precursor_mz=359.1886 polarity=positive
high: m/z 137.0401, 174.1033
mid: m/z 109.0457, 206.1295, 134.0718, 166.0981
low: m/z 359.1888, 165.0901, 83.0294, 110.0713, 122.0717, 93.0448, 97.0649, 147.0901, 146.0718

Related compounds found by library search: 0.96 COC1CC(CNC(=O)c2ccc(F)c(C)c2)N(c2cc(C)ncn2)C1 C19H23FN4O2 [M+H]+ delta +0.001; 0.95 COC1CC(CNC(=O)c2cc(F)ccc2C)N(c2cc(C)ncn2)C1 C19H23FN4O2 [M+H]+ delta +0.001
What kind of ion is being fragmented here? [M+H]+
Calc. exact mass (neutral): 358.1805
Which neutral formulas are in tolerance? C19H23FN4O2 (+2.3 ppm), C16H27ClF4N2 (+4.0 ppm), C10H27ClN8O4 (-8.5 ppm), C15H19FN10 (+9.8 ppm); 61 CHNOPSFCl formulas within 10 ppm
Top-ranked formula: C19H23FN4O2
Fragment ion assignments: 137.0401 C8H6FO+, 134.0718 C7H8N3+, 109.0457 C7H6F+
Which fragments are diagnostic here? 109.0457 = fluorobenzyl
Propose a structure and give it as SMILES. COC1CC(CNC(=O)c2cccc(F)c2C)N(c2cc(C)ncn2)C1
MS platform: Bruker timsTOF Pro 2
CE: 40 eV
CCS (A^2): 186.4
